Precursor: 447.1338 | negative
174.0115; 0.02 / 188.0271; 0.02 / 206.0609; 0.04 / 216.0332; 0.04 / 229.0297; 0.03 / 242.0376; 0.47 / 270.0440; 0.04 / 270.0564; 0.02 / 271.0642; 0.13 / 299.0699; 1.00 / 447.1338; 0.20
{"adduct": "[M-H]-", "neutral_mass": "448.1415", "formula": "C23H21ClN6O2", "precursor_ion": "C23H20ClN6O2-", "fragments": "299.0699 C15H12ClN4O-; 271.0642 C15H12ClN2O-; 270.0440 C14H9ClN3O-; 216.0332 C11H7ClN3-", "rdbe": "16", "smiles": "O=C(c1n[nH]c2c1CCCC2)N1CCc2c(nc3cc(-c4ccccc4Cl)[nH]n3c2=O)C1", "instrument": "Orbitrap ID-X, MSn scans merged into one pseudo-MS2", "collision_energy": "NCE 20/40/60 merged"}
